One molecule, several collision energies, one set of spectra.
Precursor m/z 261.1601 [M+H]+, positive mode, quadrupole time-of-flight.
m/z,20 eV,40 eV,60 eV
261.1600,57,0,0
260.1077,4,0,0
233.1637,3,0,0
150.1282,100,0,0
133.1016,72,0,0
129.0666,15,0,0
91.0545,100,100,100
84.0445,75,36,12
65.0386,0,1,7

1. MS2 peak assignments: 150.1282 C10H16N+; 133.1016 C10H13+; 129.0666 C5H9N2O2+; 91.0545 C7H7+; 84.0445 C4H6NO+
2. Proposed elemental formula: C15H20N2O2
3. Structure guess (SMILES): c1ccccc1C(CC)CNC(=O)C1CCC(=O)N1
